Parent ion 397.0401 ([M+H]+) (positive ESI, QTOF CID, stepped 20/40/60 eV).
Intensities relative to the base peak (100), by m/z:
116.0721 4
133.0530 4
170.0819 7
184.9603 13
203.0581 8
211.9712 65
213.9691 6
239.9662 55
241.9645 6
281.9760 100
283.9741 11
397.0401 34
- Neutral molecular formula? C16H17BrN2O5
- Proposed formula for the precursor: C16H18BrN2O5+
- Annotate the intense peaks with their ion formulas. 281.9760 C11H9BrNO3+, 239.9662 C9H7BrNO2+, 211.9712 C8H7BrNO+, 184.9603 C7H6BrO+, 170.0819 C8H12NO3+
- Neutral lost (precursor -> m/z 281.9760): C5H9NO2
- Annotation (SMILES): O=C(O)C1CCN(C(=O)CCN2C(=O)COc3cc(Br)ccc32)C1
